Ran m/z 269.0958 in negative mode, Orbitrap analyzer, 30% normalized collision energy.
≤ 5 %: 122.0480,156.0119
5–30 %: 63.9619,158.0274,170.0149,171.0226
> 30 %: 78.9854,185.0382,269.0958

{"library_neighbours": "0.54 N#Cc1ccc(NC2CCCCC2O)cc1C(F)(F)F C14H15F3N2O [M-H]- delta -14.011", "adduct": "[M-H]-", "candidate_formulas": "C10H20FO5P (-0.6 ppm), C11H20ClFO4 (-1.3 ppm), C12H18N2O3S (-2.7 ppm), C10H12F2N6O (-3.7 ppm); 13 CHNOPSFCl formulas within 5 ppm", "formula": "C12H18N2O3S", "smiles": "C1CCC(O)(CNc2ccc(S(C)(=O)=O)cn2)C1"}
